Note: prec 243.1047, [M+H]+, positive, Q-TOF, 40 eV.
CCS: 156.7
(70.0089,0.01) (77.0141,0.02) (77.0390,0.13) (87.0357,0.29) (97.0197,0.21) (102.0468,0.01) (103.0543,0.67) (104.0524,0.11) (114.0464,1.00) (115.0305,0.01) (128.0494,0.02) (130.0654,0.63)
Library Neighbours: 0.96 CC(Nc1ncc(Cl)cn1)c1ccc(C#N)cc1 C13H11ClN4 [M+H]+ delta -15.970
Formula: C13H11FN4
Fragments: 130.0654 C9H8N+; 114.0464 C4H5FN3+; 103.0543 C8H7+; 97.0197 C4H2FN2+; 77.0390 C6H5+
Diagnostic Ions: 77.0390 = phenyl
Groups: nitrile, benzene ring, pyrimidine, aryl fluoride
Smiles: CC(Nc1ncc(F)cn1)c1ccc(C#N)cc1
